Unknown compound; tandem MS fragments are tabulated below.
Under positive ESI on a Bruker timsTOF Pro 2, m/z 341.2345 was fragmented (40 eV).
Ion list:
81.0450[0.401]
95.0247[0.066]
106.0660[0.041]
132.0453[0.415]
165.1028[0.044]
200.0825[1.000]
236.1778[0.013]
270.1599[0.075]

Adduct [M+H]+ -> M = 341.2345 - 1.0073 = 340.2272 Da
At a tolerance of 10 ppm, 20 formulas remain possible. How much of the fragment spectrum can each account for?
C12H30ClFN8 +1.8 ppm, 78%
C18H33N2O2P -2.2 ppm, 80%
C20H28N4O +2.7 ppm, 100%
C19H33ClN2O -2.7 ppm, 80%
C13H25FN10 +7.2 ppm, 77%
C20H28N4O (+2.7 ppm, RDBE 9) gives the best fit to the product ions.
How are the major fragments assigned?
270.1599 C16H20N3O+, loss of pyrrolidine (C4H9N)
200.0825 C11H10N3O+, loss of C9H19N
165.1028 C9H13N2O+, loss of C11H16N2
132.0453 C8H6NO+, loss of C12H23N3
95.0247 C4H3N2O+, loss of C16H26N2
Substructure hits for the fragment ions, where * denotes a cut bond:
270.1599 *Cc1ccccc1NC(=O)c1ccn(C(CC)CC)n1
200.0825 *Cc1ccccc1NC(=O)c1ccn(*)n1
165.1028 *C(=O)c1ccn(C(CC)CC)n1
132.0453 *Cc1ccccc1NC(*)=O
In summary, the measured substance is CCC(CC)n1ccc(C(=O)Nc2ccccc2CN2CCCC2)n1, of composition C20H28N4O.
